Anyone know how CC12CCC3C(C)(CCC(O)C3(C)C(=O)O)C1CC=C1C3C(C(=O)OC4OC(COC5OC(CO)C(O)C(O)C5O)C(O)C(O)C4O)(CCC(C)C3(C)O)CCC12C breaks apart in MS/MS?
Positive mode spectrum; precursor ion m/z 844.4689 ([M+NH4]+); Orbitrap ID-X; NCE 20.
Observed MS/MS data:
**large [over 30%]** 467.3161 [C30H43O4+],485.3266 [C30H45O5+],503.3369 [C30H47O6+]
**medium [5 to 30%]** 145.0492 [C6H9O4+],221.1536 [C14H21O2+],421.3110 [C29H41O2+],439.3217 [C29H43O3+],457.3316 [C29H45O4+]
